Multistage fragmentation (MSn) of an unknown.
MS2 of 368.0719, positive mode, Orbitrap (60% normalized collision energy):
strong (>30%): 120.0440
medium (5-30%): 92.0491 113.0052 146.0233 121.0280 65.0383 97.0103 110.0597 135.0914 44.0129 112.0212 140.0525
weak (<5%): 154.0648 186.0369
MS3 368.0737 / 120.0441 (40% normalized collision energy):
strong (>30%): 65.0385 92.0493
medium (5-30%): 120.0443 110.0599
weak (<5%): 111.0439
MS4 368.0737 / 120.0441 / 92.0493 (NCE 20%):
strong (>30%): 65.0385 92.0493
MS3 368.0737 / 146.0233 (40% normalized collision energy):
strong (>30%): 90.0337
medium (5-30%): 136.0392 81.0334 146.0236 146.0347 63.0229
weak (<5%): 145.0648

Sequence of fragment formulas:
C15H18N3O4S2+, minus C8H12N2O3S2 gives C7H6NO+, minus CO gives C6H6N+
C15H18N3O4S2+, minus C7H14N2O2S2 gives C8H4NO2+
{"adduct": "[M+H]+", "formula": "C15H17N3O4S2", "smiles": "CCNC(=O)c1ccc(NC(=O)Cc2ccc(S(N)(=O)=O)s2)cc1"}
